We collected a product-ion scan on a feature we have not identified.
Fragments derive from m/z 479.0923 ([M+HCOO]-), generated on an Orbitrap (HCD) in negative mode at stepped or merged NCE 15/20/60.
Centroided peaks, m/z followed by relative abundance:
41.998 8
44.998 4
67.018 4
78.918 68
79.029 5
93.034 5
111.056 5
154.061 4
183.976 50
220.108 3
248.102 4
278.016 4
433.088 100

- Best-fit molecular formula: C19H23BrN4O3
- Tentative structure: COc1nn(C)cc1C(=O)N1CCC(C(=O)Nc2ccc(Br)c(C)c2)CC1
